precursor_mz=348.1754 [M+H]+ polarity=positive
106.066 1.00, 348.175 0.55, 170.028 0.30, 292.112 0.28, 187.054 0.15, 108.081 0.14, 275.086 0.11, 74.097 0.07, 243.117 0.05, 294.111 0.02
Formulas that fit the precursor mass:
C15H26FN3O3S (+0.7 ppm), C14H28ClF2NO4 (+1.8 ppm), C18H25N3O2S (+4.0 ppm), C11H25F3N5O2P (-4.8 ppm), C12H28Cl2FN5O (+7.6 ppm); 48 CHNOPSFCl formulas within 10 ppm
MolecularFormula:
C18H25N3O2S
Precursor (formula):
C18H26N3O2S+
Which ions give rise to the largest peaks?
292.112 C14H18N3O2S+; 170.028 C7H8NO2S+; 106.066 C7H8N+
What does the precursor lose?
C4H8 (butene) to 292.112
What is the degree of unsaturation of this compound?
8
Candidate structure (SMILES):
CC(NCc1ccccc1S(=O)(=O)NC(C)(C)C)c1cccnc1
MS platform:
Bruker timsTOF Pro 2
CE:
20 eV
Collision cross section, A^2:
183.3
